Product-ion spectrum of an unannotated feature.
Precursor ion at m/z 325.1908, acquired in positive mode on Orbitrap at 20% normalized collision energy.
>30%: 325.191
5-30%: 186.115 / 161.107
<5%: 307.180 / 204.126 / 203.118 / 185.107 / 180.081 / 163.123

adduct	[M+H]+
precursor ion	C20H25N2O2+
fragments	307.180 C20H23N2O+, 186.115 C12H14N2+, 161.107 C10H13N2+
neutral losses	H2O (water) to 307.180
formula	C20H24N2O2
rdbe	10
groups	amide; aniline nitrogen; benzene ring; pyrrolidine
smiles	Cc1cccc(OCC(=O)Nc2ccccc2N2CCCC2)c1C
